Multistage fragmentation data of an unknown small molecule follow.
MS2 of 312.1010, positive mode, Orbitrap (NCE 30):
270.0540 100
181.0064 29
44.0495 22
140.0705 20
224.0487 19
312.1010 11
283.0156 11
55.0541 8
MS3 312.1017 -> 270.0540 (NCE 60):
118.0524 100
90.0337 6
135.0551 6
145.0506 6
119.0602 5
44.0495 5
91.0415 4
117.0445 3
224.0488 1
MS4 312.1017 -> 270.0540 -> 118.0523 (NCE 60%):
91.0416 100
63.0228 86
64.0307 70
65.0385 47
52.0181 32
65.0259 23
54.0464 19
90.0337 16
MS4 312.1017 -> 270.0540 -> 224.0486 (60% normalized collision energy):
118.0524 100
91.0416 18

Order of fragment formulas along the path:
C13H18N3O4S+ -(C3H6)-> C10H12N3O4S+ -(C3H6NO4S)-> C7H6N2+
C13H18N3O4S+ -(C3H6)-> C10H12N3O4S+ -(CH2O2)-> C9H10N3O2S+
1. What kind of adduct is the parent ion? [M+H]+
2. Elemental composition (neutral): C13H17N3O4S
3. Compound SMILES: O=S(=O)(NC(C)C(=O)O)c1ccc2c(cnn2C(C)C)c1
